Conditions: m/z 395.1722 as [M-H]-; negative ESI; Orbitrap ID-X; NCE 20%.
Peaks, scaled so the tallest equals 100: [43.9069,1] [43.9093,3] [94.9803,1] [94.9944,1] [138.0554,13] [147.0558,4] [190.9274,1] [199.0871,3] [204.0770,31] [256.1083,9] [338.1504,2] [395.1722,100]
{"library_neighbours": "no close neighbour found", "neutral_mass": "396.1798", "formula": "C21H24N4O4", "fragments": "256.1083 C14H14N3O2-; 204.0770 C10H10N3O2-; 138.0554 C7H8NO2-", "rdbe": "12", "smiles": "Cc1ccc(-c2cc(C(=O)N(C)C3CCN(C(=O)c4cc(C)oc4C)C3)[nH]n2)o1", "name": "N-[1-(2,5-dimethylfuran-3-carbonyl)pyrrolidin-3-yl]-N-methyl-3-(5-methylfuran-2-yl)-1H-pyrazole-5-carboxamide"}
